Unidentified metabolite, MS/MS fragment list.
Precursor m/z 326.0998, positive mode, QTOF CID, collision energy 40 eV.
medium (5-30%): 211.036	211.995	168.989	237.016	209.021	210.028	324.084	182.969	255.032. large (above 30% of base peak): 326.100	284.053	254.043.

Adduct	[M+H]+
Formula	C14H19N3O2S2
Smiles	CCC(CO)NC(=O)c1cc2sc(N3CCCC3)nc2s1
